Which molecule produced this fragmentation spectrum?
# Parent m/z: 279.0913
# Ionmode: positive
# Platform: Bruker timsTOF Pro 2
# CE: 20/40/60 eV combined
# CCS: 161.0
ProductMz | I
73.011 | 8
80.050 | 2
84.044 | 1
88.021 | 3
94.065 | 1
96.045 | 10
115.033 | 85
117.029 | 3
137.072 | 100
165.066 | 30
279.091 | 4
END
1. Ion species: [M+H]+
2. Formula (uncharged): C12H14N4O2S
3. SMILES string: Cc1nc(C)c(CC(=O)Nc2ncc(C)s2)c(=O)[nH]1
4. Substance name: 2-(2,4-dimethyl-6-oxo-1,6-dihydropyrimidin-5-yl)-N-(5-methyl-1,3-thiazol-2-yl)acetamide
